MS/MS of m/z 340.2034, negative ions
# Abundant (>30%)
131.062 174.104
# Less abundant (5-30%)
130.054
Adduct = [M-H]-
Formula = C20H27N3O2
Fragments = 174.104 C10H12N3-; 131.062 C8H7N2-; 130.054 C8H6N2-
Rdbe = 9
Smiles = CN(CCc1nc2ccccc2[nH]1)C(=O)C1CCOC2(CCCC2)C1
Instrument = Bruker timsTOF Pro 2
Collision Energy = 40 eV
Ccs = 182.1
